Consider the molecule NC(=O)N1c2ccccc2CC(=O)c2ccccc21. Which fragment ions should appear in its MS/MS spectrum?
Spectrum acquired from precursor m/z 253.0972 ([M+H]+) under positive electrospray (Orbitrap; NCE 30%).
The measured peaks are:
strong (>30%): 236.071 [C15H10NO2+] 208.076 [C14H10NO+] 180.081 [C13H10N+]
medium (5-30%): 210.092 [C14H12NO+] 182.096 [C13H12N+]
